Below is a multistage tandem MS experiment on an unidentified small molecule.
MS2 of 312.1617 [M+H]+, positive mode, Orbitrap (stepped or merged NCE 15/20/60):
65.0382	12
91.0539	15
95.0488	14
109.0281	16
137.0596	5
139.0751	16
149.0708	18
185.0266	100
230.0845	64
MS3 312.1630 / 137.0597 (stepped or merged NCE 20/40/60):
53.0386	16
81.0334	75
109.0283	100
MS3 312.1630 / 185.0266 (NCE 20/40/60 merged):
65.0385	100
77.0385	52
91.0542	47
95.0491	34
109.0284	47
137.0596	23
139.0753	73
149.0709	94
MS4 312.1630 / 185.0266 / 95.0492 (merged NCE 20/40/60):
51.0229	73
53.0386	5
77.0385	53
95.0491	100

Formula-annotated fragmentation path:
C16H26NO3S+, minus C8H17N gives C8H9O3S+, minus C2H2O2S gives C6H7O+
Predicted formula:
C16H25NO3S
Connectivity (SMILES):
c1(OCC)ccc(S(=O)(=O)N(CC)C2CCCCC2)cc1
What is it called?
cyclohexyl[(4-ethoxyphenyl)sulfonyl]ethylamine
